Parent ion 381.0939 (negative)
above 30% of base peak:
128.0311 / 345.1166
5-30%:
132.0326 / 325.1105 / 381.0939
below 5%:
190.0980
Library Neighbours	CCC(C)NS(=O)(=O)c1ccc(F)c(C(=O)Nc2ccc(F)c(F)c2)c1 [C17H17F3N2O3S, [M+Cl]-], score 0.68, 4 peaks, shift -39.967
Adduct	[M+Cl]-
Neutral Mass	346.1241
Formula	C17H16F2N4O2
Smiles	Fc1cccc(F)c1NC(=O)Nc1ccc2onc(CN(C)C)c2c1
Instrument	Orbitrap ID-X
Collision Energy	15% (normalized)
